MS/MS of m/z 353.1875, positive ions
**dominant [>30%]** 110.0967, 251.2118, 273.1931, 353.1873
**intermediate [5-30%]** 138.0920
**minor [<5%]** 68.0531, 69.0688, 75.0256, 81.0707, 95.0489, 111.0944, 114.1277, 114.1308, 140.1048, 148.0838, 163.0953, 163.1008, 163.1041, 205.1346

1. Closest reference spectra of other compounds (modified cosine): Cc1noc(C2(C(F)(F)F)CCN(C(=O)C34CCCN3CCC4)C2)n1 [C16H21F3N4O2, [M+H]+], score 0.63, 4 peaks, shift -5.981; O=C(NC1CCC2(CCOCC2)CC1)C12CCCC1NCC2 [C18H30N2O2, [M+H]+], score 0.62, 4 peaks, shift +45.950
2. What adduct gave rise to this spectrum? [M+Na]+
3. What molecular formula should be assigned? C16H30N2O3S
4. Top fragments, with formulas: 273.1931 C15H26N2NaO+; 251.2118 C15H27N2O+; 163.0953 C8H14NNaO+; 138.0920 C8H12NO+; 110.0967 C7H12N+
5. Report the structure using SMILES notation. CC1CC(C)CN(C(=O)CN(C)C2CCCC2S(C)(=O)=O)C1
6. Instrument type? Bruker timsTOF Pro 2
7. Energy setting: 40 eV
8. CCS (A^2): 184.3
